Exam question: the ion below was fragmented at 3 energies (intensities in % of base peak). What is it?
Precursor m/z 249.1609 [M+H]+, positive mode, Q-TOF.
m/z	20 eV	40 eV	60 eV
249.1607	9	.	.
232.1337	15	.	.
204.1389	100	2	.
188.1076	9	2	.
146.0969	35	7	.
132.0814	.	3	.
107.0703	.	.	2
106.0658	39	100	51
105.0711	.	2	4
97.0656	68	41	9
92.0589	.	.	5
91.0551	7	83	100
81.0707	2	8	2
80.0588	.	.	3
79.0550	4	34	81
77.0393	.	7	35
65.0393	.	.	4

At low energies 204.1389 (C13H18NO+) dominates the spectrum; 91.0551 (C7H7+) does so at high energies.
- What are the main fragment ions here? 232.1337 C14H18NO2+, 204.1389 C13H18NO+, 146.0969 C10H12N+, 106.0658 C7H8N+, 97.0656 C6H9O+, 91.0551 C7H7+, 79.0550 C6H7+, 77.0393 C6H5+
- What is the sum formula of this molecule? C14H20N2O2
- Structural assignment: c1ccc(C(N)C(=O)NC2CCOC(C)C2)cc1
